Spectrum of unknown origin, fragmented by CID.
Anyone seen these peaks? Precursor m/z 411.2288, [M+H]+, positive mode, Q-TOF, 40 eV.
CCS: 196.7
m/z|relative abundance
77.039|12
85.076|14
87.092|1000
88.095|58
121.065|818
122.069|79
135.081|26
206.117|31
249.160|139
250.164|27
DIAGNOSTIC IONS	121.065 = methoxybenzyl
FORMULA	C24H30N2O4
SMILES	COc1ccc(CCC(=O)N2CCN(C(=O)CCc3ccc(OC)cc3)CC2)cc1
